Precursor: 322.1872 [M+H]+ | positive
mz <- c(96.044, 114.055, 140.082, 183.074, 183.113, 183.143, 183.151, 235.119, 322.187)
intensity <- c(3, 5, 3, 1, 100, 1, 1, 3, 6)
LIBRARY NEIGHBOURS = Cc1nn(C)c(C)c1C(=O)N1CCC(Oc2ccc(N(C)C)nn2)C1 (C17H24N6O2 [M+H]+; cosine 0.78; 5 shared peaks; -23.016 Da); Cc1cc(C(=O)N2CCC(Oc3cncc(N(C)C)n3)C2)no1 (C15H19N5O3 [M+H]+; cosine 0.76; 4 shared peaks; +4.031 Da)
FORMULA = C15H23N5O3
PRECURSOR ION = C15H24N5O3+
FRAGMENTS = 183.113 C9H15N2O2+; 140.082 C6H10N3O+; 114.055 C5H8NO2+
SMILES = C1CN(C(=O)N2CCC(Oc3ccc(N(C)C)nn3)C2)CCO1
INSTRUMENT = Orbitrap ID-X
COLLISION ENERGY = 20% (normalized)
